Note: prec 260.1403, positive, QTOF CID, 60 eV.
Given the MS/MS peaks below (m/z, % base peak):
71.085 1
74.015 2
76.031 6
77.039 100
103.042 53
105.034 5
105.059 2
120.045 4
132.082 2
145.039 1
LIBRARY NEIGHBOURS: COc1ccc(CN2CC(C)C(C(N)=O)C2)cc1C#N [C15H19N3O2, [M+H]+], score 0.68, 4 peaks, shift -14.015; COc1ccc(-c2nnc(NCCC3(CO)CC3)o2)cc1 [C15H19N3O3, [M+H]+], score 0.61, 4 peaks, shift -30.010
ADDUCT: [M+H]+
NEUTRAL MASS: 259.1321
FORMULA: C14H17N3O2
FRAGMENTS: 77.039 C6H5+, 76.031 C6H4+
DIAGNOSTIC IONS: 77.039 = phenyl
NAME: 2-ethyl-N-(4-phenyl-1,2,5-oxadiazol-3-yl)butanamide
SMILES: CCC(CC)C(=O)Nc1nonc1-c1ccccc1
